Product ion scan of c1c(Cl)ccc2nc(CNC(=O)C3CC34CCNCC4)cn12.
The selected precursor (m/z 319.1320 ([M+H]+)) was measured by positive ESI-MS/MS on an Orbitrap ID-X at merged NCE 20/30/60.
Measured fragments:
DOMINANT [30-100%]: 165.021 [C8H6ClN2+] 182.048 [C8H9ClN3+] 319.132 [C16H20ClN4O+]
INTERMEDIATE [5-30%]: 81.070 [C6H9+] 290.106 [C15H17ClN3O+] 138.091 [C8H12NO+] 109.065 [C7H9O+] 139.006 180.984 79.054 [C6H7+]
